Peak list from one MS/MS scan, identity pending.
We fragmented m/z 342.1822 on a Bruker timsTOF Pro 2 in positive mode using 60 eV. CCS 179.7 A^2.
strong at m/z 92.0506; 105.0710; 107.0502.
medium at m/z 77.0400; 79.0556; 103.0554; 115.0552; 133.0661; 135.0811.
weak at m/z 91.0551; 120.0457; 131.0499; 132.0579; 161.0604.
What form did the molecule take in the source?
[M+H]+
Formula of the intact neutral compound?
C19H23N3O3
Translate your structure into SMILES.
CCOc1ccc(CC(CNC(=O)c2cccc(C)n2)C(N)=O)cc1
